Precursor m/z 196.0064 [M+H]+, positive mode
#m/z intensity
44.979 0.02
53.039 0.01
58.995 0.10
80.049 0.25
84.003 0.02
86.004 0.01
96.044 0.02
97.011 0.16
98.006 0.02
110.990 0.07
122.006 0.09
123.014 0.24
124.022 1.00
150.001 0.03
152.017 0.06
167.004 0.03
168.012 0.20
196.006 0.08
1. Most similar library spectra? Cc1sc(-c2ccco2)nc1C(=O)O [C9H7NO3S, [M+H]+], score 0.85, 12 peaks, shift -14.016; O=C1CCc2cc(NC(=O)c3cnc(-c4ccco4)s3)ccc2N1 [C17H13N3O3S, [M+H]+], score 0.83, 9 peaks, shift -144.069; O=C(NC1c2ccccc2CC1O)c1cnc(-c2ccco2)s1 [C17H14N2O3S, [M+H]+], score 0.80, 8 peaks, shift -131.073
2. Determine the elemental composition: C8H5NO3S
3. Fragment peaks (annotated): 168.012 C7H6NO2S+, 152.017 C7H6NOS+, 150.001 C7H4NOS+, 124.022 C6H6NS+, 123.014 C6H5NS+, 122.006 C6H4NS+
4. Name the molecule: 2-(furan-3-yl)-1,3-thiazole-5-carboxylic acid
5. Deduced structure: O=C(O)c1cnc(-c2ccoc2)s1
6. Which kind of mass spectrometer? Orbitrap ID-X
7. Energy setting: 45% (normalized)
